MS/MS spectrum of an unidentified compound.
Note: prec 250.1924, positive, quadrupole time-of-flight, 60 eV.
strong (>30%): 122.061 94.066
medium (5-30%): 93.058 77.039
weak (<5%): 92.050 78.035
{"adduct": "[M+H]+", "neutral_mass": "249.1841", "precursor_ion": "C14H24N3O+", "fragments": "122.061 C7H8NO+; 94.066 C6H8N+; 93.058 C6H7N+; 77.039 C6H5+", "formula": "C14H23N3O", "rdbe": "5", "groups": "amide, primary amine, piperidine", "smiles": "Cc1ccc(C(=O)N2CCCC(C)C2CN)n1C", "name": "1-[1-(1,5-dimethyl-1H-pyrrole-2-carbonyl)-3-methylpiperidin-2-yl]methanamine"}
